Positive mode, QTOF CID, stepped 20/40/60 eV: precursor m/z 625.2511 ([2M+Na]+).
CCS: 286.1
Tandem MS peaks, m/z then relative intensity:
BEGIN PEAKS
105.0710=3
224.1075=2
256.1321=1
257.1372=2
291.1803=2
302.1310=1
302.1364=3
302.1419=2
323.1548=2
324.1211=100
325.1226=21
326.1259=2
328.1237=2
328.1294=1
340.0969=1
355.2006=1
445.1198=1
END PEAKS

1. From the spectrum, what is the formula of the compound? C17H19NO4
2. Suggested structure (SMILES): OC(=O)C12CCOCC1CN(C(=O)C1Cc3ccccc31)C2
